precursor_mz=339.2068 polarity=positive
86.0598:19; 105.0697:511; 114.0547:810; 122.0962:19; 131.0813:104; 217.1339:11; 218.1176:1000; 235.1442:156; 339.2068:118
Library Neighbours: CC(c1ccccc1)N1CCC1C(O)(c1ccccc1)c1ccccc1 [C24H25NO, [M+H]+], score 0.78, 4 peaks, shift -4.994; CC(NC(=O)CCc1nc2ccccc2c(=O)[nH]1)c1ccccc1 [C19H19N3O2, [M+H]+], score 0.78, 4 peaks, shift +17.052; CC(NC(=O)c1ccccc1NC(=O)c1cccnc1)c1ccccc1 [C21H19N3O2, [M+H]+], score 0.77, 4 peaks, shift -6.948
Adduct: [M+H]+
Candidate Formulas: C12H28FN6O2P (0.0 ppm), C21H26N2O2 (+0.3 ppm), C11H24F2N8O2 (+1.5 ppm), C16H29F3N2S (-2.5 ppm); 14 CHNOPSFCl formulas within 5 ppm
Formula: C21H26N2O2
Fragments: 235.1442 C13H19N2O2+, 218.1176 C13H16NO2+, 131.0813 C5H11N2O2+, 114.0547 C5H8NO2+, 105.0697 C8H9+
Smiles: c1ccc(C(C)NC(=O)CCCC(=O)NC(C)c2ccccc2)cc1
Instrument: Orbitrap ID-X
Collision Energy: NCE 20
